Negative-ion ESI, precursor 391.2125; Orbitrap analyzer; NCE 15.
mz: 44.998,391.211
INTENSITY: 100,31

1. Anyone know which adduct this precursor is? [M+HCOO]-
2. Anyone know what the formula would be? C21H30O4
3. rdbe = 7
4. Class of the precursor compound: Steroids and steroid derivatives / Hydroxysteroids
5. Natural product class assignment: Terpenoids > Steroids > Pregnane steroids
6. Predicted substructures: ketone, alcohol, steroid-type tetracycle
7. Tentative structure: CC12CCC(=O)C=C1CCC1C2C(O)CC2(C)C(C(=O)CO)CCC12
8. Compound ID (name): Corticosterone
